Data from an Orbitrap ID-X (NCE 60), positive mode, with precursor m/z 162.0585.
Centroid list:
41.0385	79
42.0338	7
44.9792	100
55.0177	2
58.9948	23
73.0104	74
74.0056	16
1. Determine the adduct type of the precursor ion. [M+H]+
2. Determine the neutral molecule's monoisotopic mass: 161.0510
3. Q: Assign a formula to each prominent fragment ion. 73.0104 C3H5S+, 44.9792 CHS+, 41.0385 C3H5+
4. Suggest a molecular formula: C6H11NO2S
5. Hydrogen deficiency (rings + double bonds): 2
6. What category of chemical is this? Organic acids and derivatives > Carboxylic acids and derivatives > Amino acids, peptides, and analogues
7. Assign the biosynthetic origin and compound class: Amino acids and Peptides > Small peptides > Aminoacids
8. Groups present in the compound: carboxylic acid; primary amine; thioether
9. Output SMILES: C=CCSCC(N)C(=O)O
10. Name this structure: S-allyl-L-cysteine
